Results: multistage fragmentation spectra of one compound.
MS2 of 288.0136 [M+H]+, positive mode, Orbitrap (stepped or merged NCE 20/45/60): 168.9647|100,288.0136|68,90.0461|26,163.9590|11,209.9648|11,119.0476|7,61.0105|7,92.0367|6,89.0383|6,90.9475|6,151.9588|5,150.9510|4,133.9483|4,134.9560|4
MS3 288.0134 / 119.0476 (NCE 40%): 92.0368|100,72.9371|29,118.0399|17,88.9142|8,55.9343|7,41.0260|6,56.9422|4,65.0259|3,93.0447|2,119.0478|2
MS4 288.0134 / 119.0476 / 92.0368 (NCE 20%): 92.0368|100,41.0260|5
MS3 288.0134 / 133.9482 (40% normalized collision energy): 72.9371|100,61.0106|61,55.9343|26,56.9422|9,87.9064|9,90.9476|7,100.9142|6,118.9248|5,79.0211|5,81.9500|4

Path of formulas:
C13H11BrN3+, minus C7H6Br gives C6H5N3+, minus CHN gives C5H4N2+
1. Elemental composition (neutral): C13H10BrN3
2. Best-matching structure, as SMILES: N#Cc1ccc(NCc2cccc(Br)c2)cn1
